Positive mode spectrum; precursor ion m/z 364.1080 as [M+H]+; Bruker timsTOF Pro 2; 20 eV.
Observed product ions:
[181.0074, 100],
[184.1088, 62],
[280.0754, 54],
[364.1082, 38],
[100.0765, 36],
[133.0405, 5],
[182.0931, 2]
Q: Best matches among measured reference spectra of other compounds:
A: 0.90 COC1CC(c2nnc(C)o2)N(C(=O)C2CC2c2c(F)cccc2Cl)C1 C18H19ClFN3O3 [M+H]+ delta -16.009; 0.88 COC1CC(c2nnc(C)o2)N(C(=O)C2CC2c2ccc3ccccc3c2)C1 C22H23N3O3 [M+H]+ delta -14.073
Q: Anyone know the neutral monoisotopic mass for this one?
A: 363.1001
Q: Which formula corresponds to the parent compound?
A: C15H17N5O4S
Q: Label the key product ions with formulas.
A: 280.0754 C12H14N3O3S+, 184.1088 C8H14N3O2+, 181.0074 C7H5N2O2S+
Q: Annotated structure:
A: c1(S(=O)(=O)N2CC(OC)CC2c2nc(C)no2)c[nH]c2ncccc12
Q: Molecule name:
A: 5-[(2R,4S)-4-methoxy-1-{1H-pyrrolo[2,3-b]pyridine-3-sulfonyl}pyrrolidin-2-yl]-3-methyl-1,2,4-oxadiazole
